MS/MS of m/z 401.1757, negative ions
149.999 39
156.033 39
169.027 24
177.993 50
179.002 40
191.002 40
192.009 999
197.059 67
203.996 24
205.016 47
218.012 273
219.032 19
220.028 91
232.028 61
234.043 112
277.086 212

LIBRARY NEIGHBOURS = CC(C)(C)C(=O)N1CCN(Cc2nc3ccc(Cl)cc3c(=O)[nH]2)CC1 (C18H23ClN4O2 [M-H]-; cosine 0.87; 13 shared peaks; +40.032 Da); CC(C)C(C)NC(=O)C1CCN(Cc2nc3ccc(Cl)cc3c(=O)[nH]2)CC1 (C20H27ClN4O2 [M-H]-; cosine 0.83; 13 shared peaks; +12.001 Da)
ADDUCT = [M-H]-
NEUTRAL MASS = 402.1823
FORMULA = C21H27ClN4O2
RDBE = 10
SMILES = O=C(CCC1CCCC1)N1CCN(Cc2nc3ccc(Cl)cc3c(=O)[nH]2)CC1
INSTRUMENT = Bruker timsTOF Pro 2
COLLISION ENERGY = 60 eV
CCS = 201.0
